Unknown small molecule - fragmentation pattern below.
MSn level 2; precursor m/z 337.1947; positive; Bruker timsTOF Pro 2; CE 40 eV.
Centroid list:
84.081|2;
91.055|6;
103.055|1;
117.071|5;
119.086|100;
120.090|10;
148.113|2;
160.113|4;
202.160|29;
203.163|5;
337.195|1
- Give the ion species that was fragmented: [M+H]+
- Which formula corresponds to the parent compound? C18H28N2O2S
- Write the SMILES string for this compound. Cc1ccc(CCN2CCC(N3CCS(=O)(=O)CC3)CC2)cc1
- So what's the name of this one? 4-{1-[2-(4-methylphenyl)ethyl]piperidin-4-yl}-1lambda6-thiomorpholine-1,1-dione
